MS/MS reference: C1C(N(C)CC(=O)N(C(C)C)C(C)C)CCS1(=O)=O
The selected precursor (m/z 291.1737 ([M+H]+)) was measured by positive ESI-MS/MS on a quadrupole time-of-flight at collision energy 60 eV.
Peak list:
Strong (> 30 %):
162.059 [C6H12NO2S+]
Medium (5–30 %):
96.081 [C6H10N+], 119.017 [C4H7O2S+]
Collision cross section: 168.3
